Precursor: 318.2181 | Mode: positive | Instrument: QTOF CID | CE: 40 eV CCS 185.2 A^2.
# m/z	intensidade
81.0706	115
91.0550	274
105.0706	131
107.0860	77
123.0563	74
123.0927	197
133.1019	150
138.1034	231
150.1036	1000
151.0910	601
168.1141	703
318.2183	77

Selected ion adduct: [M+H]+. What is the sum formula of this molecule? C18H27N3O2. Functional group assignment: amide; imidazole. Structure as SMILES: Cn1ccnc1C1OCCC1NC(=O)C1CC1C1CCCCC1.
